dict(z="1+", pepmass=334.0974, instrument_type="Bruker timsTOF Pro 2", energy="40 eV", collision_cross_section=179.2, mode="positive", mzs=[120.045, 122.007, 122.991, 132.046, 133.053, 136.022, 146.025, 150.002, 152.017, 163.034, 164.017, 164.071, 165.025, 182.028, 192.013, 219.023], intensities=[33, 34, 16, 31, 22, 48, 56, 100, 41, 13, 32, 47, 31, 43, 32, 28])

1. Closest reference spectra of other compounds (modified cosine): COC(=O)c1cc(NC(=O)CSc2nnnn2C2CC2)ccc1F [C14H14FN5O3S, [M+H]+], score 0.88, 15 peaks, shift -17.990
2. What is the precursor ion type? [M+H]+
3. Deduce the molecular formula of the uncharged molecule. C14H15N5O3S
4. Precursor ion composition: C14H16N5O3S+
5. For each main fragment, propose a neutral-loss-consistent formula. 164.071 C9H10NO2+, 146.025 C8H4NO2+, 136.022 C7H6NS+
6. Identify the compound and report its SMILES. c1ccc(NC(=O)CSc2nnnn2C2CC2)cc1C(=O)OC
